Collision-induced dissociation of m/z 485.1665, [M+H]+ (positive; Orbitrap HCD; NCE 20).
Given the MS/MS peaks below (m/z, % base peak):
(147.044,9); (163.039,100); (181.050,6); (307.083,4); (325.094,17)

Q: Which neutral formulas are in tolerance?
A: C15H32Cl2F2N6O3S (-2.0 ppm), C22H28O12 (+2.4 ppm), C16H30ClFN8O2S2 (-2.8 ppm), C17H33F4N2O3PS2 (-2.9 ppm); 182 CHNOPSFCl formulas within 5 ppm
Q: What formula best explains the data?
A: C22H28O12
Q: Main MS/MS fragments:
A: 325.094 C15H17O8+, 163.039 C9H7O3+, 147.044 C9H7O2+
Q: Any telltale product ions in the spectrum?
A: 163.039 = caffeoyl acylium, 147.044 = coumaroyl acylium
Q: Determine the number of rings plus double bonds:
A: 9
Q: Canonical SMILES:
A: CC(COC1OC(COC(=O)C=Cc2ccc(O)c(O)c2)C(O)C(O)C1O)C1(O)COC(=O)C1
